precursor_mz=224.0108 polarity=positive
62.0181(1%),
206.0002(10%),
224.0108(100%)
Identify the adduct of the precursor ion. [M+H]+
Possible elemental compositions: C10H6ClNO3 (-0.4 ppm), C5H9ClF3NOS (-4.6 ppm), C6H7FNO5P (-4.8 ppm); 11 CHNOPSFCl formulas within 5 ppm
Empirical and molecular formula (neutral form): C10H6ClNO3
What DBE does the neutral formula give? 8
Predicted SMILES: O=C(O)c1c[nH]c2ccc(Cl)cc2c1=O
Instrument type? Orbitrap ID-X
Energy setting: NCE 20
